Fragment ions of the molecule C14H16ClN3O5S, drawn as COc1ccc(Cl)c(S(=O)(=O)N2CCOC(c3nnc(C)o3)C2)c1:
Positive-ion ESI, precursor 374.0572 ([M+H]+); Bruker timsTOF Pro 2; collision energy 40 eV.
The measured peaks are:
77.0390 16 C6H5+
84.0448 83 C4H6NO+
85.0401 43 C3H5N2O+
111.0005 15
111.0563 14 C5H7N2O+
114.0432 27 C4H6N2O2+
125.9878 15
136.0513 9 C6H6N3O+
138.0668 35 C6H8N3O+
141.0111 100
188.9775 31 C7H6ClO2S+
204.9721 14 C7H6ClO3S+
Ion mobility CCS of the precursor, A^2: 176.7
